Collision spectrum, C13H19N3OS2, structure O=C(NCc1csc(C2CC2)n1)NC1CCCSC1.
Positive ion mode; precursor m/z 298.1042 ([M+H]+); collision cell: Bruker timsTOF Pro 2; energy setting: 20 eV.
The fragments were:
	101.043: 23.4 "C5H9S+"
	118.069: 2.4 "C5H12NS+"
	138.038: 65.9 "C7H8NS+"
	155.064: 100.0 "C7H11N2S+"
	181.043: 50.3 "C8H9N2OS+"
	298.105: 15.1 "C13H20N3OS2+"
CCS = 173.6
